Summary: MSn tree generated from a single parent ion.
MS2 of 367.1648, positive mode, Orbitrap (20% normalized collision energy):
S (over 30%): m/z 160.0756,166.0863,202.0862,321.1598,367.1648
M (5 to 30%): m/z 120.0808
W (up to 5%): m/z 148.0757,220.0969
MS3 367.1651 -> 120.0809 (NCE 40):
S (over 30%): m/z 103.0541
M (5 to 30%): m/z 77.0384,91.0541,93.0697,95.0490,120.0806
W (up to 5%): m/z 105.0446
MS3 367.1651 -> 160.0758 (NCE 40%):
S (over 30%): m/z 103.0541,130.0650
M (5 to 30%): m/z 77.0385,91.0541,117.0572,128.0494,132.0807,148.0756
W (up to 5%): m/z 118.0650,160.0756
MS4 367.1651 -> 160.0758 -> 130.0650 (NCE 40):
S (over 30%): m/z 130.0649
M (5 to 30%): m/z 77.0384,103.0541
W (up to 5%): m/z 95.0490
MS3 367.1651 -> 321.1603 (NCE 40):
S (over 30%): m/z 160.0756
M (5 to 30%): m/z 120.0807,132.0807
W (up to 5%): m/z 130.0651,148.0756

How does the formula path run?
C21H23N2O4+ -(C13H13NO4)-> C8H10N+
C21H23N2O4+ -(C11H13NO3)-> C10H10NO+ -(CH2O)-> C9H8N+
C21H23N2O4+ -(CH2O2)-> C20H21N2O2+
How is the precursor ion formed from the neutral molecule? [M+H]+
What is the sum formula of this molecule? C21H22N2O4
Assign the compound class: Carboxylic acids and derivatives / Amino acids, peptides, and analogues
Annotated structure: c1ccccc1CC(NC(=O)CCn1ccc2cccc(OC)c21)C(=O)O
Any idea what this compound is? EiM08-13459
